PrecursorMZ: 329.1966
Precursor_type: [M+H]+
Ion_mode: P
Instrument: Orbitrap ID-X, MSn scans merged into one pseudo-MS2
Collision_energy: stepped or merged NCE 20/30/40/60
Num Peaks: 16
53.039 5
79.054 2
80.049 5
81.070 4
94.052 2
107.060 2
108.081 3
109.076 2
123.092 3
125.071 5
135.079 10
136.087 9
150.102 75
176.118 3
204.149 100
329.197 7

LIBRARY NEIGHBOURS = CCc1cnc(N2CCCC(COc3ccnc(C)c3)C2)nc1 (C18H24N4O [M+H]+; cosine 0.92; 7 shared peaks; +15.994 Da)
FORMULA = C18H24N4O2
PRECURSOR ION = C18H25N4O2+
FRAGMENTS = 204.149 C12H18N3+; 150.102 C8H12N3+; 136.087 C7H10N3+; 135.079 C7H9N3+; 53.039 C4H5+
SMILES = CCc1cnc(N2CCCC(COc3cccc(OC)n3)C2)nc1
NAME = 5-ethyl-2-(3-{[(6-methoxypyridin-2-yl)oxy]methyl}piperidin-1-yl)pyrimidine
